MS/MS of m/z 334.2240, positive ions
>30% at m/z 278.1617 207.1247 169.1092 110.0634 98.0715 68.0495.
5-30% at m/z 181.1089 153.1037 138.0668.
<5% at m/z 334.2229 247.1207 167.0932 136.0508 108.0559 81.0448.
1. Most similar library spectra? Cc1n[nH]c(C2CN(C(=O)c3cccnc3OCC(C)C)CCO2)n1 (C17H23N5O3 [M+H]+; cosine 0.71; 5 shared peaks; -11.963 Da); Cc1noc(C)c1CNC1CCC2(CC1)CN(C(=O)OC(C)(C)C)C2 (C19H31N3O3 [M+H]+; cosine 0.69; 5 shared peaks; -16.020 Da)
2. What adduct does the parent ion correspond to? [M+H]+
3. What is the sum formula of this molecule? C17H27N5O2
4. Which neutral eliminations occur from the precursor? C4H8 (butene) to 278.1617
5. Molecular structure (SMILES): c1(NC(=O)CN(C)Cc2c(C)noc2C)cc(C)nn1C(C)(C)C
6. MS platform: Bruker timsTOF Pro 2
7. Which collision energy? stepped 20/40/60 eV
8. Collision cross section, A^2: 178.8
